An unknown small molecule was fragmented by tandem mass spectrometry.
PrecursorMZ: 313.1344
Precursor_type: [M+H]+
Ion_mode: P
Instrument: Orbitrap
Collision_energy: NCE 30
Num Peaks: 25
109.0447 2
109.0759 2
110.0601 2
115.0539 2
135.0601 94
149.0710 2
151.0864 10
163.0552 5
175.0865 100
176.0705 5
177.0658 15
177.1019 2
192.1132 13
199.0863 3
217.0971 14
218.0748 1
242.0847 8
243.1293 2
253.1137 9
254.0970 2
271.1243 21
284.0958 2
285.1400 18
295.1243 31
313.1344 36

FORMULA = C18H17FN2O2
GROUPS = amide, benzene ring, aryl fluoride
SMILES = CC(=O)Nc1cccc(NC(=O)C2(c3ccc(F)cc3)CC2)c1
